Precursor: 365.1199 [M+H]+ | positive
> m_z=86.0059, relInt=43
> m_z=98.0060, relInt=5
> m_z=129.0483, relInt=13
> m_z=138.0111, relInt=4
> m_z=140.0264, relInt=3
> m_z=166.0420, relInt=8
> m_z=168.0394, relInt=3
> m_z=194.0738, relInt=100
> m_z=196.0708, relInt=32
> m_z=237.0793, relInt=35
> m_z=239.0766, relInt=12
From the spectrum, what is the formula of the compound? C17H21ClN4OS
rdbe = 9
Propose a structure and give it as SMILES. CN(Cc1nccs1)C(=O)NC1CCCN(c2ccccc2Cl)C1
Instrument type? Bruker timsTOF Pro 2
Which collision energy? 40 eV
CCS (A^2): 181.2
